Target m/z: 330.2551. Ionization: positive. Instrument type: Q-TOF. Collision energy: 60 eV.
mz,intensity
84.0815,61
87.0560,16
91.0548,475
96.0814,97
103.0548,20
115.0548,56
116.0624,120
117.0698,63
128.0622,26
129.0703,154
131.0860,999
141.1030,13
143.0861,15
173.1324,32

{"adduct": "[M+H]+", "formula": "C20H31N3O", "smiles": "C1CN(CC(N)=O)CCC1NC1CCCc2ccc(C(C)C)cc21"}
